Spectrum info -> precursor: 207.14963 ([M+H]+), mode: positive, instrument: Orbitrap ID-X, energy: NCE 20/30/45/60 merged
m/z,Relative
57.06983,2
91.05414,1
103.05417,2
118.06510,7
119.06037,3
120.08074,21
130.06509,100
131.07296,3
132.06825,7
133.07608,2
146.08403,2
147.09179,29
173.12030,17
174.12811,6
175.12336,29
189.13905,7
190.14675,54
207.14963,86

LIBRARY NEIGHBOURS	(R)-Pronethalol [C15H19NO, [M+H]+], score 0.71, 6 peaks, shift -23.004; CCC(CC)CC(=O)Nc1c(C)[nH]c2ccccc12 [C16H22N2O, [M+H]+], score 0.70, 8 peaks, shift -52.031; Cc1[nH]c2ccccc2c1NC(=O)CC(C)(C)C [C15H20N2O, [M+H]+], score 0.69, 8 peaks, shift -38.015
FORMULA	C12H18N2O
NEUTRAL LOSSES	H2O (water) to 189.13905
CLASS	Benzenoids > Benzene and substituted derivatives > Toluenes
SMILES	c1(CCCC)ccc(N=CNO)c(C)c1
